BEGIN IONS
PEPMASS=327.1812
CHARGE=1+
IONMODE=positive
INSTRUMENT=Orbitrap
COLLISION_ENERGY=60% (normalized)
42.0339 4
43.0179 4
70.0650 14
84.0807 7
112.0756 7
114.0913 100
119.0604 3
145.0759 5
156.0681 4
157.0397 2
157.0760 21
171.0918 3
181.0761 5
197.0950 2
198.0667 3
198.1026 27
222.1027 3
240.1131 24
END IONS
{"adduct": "[M+H]+", "neutral_mass": "326.1743", "precursor_ion": "C18H23N4O2+", "fragments": "240.1131 C14H14N3O+, 198.1026 C12H12N3+, 114.0913 C6H12NO+, 112.0756 C6H10NO+, 70.0650 C4H8N+", "formula": "C18H22N4O2", "rdbe": "10", "groups": "ketone, tertiary amine, benzene ring, morpholine, imidazole, pyrazole", "smiles": "CC(=O)c1c(C)nn2c3ccccc3n(CCN3CCOCC3)c12"}
